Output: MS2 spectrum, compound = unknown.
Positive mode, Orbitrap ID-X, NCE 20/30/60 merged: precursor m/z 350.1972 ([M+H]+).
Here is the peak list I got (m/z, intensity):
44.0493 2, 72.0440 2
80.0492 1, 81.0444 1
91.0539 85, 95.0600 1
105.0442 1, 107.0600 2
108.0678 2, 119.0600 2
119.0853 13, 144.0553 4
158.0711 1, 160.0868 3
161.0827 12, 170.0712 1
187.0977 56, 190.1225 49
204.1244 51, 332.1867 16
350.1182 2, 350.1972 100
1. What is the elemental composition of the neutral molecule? C20H23N5O
2. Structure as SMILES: CCC(C(=O)NCCNc1ccc(-n2cccc2)nn1)c1ccccc1
